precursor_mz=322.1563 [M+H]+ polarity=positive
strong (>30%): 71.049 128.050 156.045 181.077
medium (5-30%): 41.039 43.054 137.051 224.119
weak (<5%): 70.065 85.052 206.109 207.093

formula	C16H20FN3O3
smiles	Cc1cnc(C(=O)N2CCN(C(=O)C3CCCO3)CC2)c(F)c1
instrument	Orbitrap ID-X
collision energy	60% (normalized)
